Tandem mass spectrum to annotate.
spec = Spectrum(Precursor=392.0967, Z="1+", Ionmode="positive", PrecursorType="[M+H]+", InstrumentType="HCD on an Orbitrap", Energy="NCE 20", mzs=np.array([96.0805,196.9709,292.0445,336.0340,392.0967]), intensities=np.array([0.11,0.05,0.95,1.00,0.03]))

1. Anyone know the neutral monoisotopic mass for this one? 391.0895
2. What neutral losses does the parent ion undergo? C4H8 (butene) to 336.0340; C5H8O2 (a Boc group, as isobutene + CO2) to 292.0445
3. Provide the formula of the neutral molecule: C18H22BrN3O2
4. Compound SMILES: CC(C)(C)OC(=O)N1C2CCC(C2)C1c1nc2ccc(Br)cc2[nH]1
